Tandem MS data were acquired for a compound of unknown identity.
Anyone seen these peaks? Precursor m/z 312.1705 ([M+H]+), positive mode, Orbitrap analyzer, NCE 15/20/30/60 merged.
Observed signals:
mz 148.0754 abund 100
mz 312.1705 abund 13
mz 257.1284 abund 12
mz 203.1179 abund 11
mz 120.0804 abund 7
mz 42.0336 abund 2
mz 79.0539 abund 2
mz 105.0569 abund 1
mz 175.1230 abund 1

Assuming [M+H]+, what neutral mass results? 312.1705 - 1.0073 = 311.1632 Da.
With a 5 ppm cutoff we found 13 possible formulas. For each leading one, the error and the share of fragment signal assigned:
C18H21N3O2 -0.5 ppm, 100%
C8H19F2N9O2 +0.8 ppm, 95%
C9H23FN7O2P -0.8 ppm, 22%
C15H22FN3O3 -4.2 ppm, 91%
C11H18FN9O +4.5 ppm, 91%
Looks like C18H21N3O2 is the answer: fragments fit, -0.5 ppm, RDBE 10.
Assign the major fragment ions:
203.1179 C12H15N2O+, loss of C6H7NO
148.0754 C9H10NO+, loss of C9H12N2O
120.0804 C8H10N+, loss of C10H12N2O2
Observed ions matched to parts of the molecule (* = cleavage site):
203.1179 *C1CN(C(=O)c2cccc(N(C)C)c2)C1
148.0754 *C(=O)c1cccc(N(C)C)c1
120.0804 *c1cccc(N(C)C)c1
The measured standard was N,N-dimethyl-3-{3-[(2-methylpyridin-4-yl)oxy]azetidine-1-carbonyl}aniline (C18H21N3O2), SMILES Cc1cc(OC2CN(C(=O)c3cccc(N(C)C)c3)C2)ccn1.
